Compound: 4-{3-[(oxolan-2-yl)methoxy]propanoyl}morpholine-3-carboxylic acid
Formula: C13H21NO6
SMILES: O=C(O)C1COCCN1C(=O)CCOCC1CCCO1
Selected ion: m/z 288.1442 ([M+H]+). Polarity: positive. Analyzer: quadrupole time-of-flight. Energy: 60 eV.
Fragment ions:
(86.060 1.00) [C4H8NO+] | (130.050 0.16) [C5H8NO3+] | (84.045 0.06) [C4H6NO+] | (112.039 0.05) [C5H6NO2+] | (85.065 0.05) [C5H9O+] | (67.055 0.04) [C5H7+]
Collision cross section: 163.9
